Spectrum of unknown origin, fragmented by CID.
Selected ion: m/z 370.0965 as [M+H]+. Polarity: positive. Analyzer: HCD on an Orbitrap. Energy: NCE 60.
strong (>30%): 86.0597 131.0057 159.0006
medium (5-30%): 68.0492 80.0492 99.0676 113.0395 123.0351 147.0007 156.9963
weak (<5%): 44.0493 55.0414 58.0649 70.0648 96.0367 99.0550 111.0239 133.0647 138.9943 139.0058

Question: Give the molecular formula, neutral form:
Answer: C16H17ClFN3O4
Question: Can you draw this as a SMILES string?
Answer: O(CC(=O)N1CC(O)CC1c1nnc(CC)o1)c1ccc(F)c(Cl)c1
